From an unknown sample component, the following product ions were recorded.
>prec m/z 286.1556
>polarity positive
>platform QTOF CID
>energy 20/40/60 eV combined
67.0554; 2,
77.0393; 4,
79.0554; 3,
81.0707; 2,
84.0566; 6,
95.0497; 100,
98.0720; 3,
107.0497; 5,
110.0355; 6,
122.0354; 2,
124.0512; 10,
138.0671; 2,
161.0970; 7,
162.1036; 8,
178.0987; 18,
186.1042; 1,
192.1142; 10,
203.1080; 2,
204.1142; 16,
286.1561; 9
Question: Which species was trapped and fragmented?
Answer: [M+H]+
Question: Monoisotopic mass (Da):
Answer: 285.1477
Question: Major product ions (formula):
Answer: 204.1142 C11H14N3O+; 178.0987 C9H12N3O+; 95.0497 C6H7O+
Question: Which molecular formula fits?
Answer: C16H19N3O2
Question: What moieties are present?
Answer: amide; furan; pyrazole
Question: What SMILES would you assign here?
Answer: Cc1ccc(Cn2nccc2NC(=O)CC2C=CCC2)o1
